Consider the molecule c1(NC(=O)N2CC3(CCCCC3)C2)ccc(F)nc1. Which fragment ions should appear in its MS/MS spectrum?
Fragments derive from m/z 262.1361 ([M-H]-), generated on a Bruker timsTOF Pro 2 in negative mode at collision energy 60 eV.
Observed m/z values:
65.9970 → 268 "C3NO-", 89.0133 → 108 "C5HN2-", 117.0074 → 192, 137.0167 → 999 "C6H2FN2O-"
Ion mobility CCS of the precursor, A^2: 175.9
